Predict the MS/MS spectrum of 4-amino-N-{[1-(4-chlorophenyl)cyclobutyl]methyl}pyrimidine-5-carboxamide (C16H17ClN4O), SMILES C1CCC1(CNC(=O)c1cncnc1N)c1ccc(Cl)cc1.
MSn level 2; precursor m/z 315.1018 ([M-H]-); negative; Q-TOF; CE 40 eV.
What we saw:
Peak m/z & INTENSITY & ion \\
94.0410 & 100 & C4H4N3- \\
101.0394 & 2 & C8H5- \\
147.0320 & 91 &  \\
149.0481 & 11 &  \\
166.0521 & 3 &  \\
244.0641 & 11 & C13H11ClN3- \\
287.0685 & 5 & C14H12ClN4O- \\
315.0996 & 3 & C16H16ClN4O- \\
